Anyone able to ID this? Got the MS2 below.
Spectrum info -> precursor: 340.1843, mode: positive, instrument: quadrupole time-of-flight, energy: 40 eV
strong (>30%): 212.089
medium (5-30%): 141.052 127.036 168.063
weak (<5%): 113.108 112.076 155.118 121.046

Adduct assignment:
[M+H]+
Q: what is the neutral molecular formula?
C17H23F2N3O2
Which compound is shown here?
N-[2-(4-acetylpiperazin-1-yl)ethyl]-3-(2,3-difluorophenyl)propanamide
Structure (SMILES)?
CC(=O)N1CCN(CCNC(=O)CCc2cccc(F)c2F)CC1
